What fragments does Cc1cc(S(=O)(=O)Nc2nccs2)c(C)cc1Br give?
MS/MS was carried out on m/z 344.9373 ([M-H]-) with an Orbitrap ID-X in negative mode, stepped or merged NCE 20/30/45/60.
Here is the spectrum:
78.9186;100[Br-] 97.9941;8[C3H2N2S-] 182.9810;27[C8H8Br-] 246.9426;62[C8H8BrO2S-] 344.9362;69[C11H10BrN2O2S2-]
